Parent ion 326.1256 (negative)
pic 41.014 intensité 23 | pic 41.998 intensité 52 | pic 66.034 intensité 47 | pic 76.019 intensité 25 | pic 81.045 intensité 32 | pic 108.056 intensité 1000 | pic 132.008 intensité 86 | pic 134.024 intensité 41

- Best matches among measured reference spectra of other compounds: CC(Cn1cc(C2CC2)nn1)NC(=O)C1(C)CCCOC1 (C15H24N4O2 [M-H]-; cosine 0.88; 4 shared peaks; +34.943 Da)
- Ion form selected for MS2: [M-H]-
- Mass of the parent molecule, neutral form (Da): 327.1331
- Elemental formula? C16H17N5O3
- Determine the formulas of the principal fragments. 81.045 C4H5N2-; 66.034 C4H4N-; 41.998 CNO-
- Structural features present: urea; benzene ring
- Please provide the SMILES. n1nn(C2CN(C(=O)Nc3ccc4c(c3)OCO4)C2)cc1C1CC1
- MS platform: Orbitrap ID-X
- Energy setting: NCE 60
